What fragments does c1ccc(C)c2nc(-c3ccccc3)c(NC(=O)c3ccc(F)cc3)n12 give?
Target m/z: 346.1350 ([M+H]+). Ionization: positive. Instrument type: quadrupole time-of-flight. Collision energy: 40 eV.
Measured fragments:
{"mzs": [93.058, 95.030, 107.061, 123.025, 197.108, 223.111, 346.135],
 "intensities": [4, 13, 4, 100, 11, 21, 6],
 "ion": ["C6H7N+", "C6H4F+", "", "C7H4FO+", "", "", "C21H17FN3O+"]}
Collision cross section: 184.3
